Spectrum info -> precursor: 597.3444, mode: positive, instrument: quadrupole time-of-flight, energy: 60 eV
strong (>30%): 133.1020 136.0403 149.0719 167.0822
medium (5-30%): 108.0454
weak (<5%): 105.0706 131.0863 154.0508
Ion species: [2M+H]+
Assign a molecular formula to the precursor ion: C36H45N4O4+
Calculated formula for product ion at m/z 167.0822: C8H11N2O2+
Top-ranked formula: C18H22N2O2
What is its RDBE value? 9
Detected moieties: amide; phenol; benzene ring; pyridine
Report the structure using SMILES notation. Cc1cc(O)nc(C(=O)N(C)C(C)c2ccc(C)cc2C)c1
